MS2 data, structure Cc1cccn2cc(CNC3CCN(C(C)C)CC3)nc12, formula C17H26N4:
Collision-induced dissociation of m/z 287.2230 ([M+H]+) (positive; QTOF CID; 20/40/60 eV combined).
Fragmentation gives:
- Big peaks [30-100%]: 126.1281, 145.0764, 287.2233
- Mid-size peaks [5-30%]: 119.0608, 84.0813, 92.0500
- Small peaks [0-5%]: 124.1125
